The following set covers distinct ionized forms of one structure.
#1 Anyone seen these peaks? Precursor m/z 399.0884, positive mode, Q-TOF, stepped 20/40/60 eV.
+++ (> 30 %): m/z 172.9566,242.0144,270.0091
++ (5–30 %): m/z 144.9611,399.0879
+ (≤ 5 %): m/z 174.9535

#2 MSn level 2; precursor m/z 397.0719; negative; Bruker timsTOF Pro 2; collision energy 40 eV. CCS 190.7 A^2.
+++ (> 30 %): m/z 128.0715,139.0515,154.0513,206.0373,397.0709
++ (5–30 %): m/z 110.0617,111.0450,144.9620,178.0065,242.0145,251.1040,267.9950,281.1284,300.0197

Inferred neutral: 398.0811 from 399.0884 as [M+H]+, 398.0792 from 397.0719 as [M-H]-
FORMULA: C18H20Cl2N2O4
FRAGMENTS: from the [M+H]+ precursor, 270.0091 C12H10Cl2NO2+, 242.0144 C11H10Cl2NO+, 172.9566 C7H3Cl2O+, 144.9611 C6H3Cl2+
SMILES: O=C(O)C1CCC(NC(=O)C2CCCN2C(=O)c2cc(Cl)cc(Cl)c2)C1
